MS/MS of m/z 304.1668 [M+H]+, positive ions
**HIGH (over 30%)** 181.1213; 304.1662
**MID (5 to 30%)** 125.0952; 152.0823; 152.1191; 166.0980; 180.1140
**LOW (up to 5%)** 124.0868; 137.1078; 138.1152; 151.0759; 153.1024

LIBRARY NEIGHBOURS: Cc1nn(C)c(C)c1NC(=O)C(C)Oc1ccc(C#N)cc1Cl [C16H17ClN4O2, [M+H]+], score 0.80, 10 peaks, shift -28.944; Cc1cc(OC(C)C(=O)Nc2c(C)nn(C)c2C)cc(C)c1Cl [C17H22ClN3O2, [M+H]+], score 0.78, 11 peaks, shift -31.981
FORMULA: C16H21N3O3
FRAGMENTS: 180.1140 C9H14N3O+, 166.0980 C8H12N3O+, 152.1191 C8H14N3+, 152.0823 C7H10N3O+, 125.0952 C8H13O+
SMILES: COc1ccc(OC(C)C(=O)Nc2c(C)nn(C)c2C)cc1
INSTRUMENT: Bruker timsTOF Pro 2
COLLISION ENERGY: 20 eV
CCS: 177.3
